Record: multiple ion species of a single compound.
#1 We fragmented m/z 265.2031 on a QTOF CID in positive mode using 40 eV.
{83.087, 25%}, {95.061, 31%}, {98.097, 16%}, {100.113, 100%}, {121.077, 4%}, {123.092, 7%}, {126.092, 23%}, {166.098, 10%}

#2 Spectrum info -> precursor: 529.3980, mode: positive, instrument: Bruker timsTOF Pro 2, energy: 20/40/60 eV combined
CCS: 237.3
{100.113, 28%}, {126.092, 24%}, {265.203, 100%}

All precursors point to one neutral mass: 264.1958 from 265.2031 as [M+H]+; 264.1954 from 529.3980 as [2M+H]+.
1. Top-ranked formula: C14H24N4O
2. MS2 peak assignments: from the [2M+H]+ precursor, 265.203 C14H25N4O+; 126.092 C7H12NO+; 100.113 C6H14N+
3. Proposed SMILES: c1(CCCNC(=O)N2CCCCC2C)cn[nH]c1C
